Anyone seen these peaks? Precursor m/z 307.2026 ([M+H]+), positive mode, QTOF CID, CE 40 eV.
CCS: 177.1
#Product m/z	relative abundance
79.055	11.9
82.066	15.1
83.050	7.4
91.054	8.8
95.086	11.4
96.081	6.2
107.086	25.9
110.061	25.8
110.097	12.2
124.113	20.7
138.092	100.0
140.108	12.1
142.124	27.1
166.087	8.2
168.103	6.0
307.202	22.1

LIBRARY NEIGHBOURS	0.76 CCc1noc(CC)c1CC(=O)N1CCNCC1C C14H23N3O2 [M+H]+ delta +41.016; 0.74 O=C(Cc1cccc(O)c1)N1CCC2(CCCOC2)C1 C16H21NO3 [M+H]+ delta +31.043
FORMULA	C17H26N2O3
PRECURSOR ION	C17H27N2O3+
FRAGMENTS	142.124 C8H16NO+; 138.092 C8H12NO+; 124.113 C8H14N+; 110.061 C6H8NO+; 107.086 C8H11+
RDBE	6
SMILES	CCc1noc(CC)c1CC(=O)N1CC2CCCC(C1)C2O
